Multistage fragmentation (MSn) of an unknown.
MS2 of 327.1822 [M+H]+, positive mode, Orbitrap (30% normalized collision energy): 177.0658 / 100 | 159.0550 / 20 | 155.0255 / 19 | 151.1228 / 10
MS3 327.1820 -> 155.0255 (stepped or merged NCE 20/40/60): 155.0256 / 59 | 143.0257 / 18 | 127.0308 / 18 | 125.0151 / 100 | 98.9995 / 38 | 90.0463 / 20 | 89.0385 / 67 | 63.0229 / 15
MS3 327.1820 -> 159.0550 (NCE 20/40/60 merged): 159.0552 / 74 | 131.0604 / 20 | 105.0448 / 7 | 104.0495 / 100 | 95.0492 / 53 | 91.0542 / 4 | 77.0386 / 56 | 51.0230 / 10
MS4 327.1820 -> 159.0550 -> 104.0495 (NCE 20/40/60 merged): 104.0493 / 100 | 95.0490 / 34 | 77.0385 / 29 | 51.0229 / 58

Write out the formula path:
C18H23N4O2+ -(C9H16N2O)-> C9H7N2O+ -(C2HNO)-> C7H6N+
1. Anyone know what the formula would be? C18H22N4O2
2. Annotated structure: O=C(NC1CC1)C1CCCN(C(=O)c2cc(C)cc3cn[nH]c23)C1
